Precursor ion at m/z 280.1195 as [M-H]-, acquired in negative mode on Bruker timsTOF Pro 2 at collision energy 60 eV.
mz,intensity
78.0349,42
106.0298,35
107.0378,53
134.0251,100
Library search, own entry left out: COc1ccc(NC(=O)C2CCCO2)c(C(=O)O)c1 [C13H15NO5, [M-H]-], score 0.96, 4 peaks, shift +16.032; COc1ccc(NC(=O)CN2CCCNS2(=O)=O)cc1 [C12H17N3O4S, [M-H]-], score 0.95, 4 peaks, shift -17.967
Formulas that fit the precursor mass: C14H19NO5 (+1.6 ppm), C12H21F2NO2S (+2.4 ppm), C8H20N5O4P (+5.3 ppm), C13H20N3O2P (-9.0 ppm); 15 CHNOPSFCl formulas within 10 ppm
Chemical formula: C14H19NO5
Annotate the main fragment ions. 134.0251 C7H4NO2-; 107.0378 C6H5NO-; 106.0298 C6H4NO-
Can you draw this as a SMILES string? COc1ccc(NC(=O)COC(C)(C)C)c(C(=O)O)c1
Name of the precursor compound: 2-[2-(tert-butoxy)acetamido]-5-methoxybenzoic acid
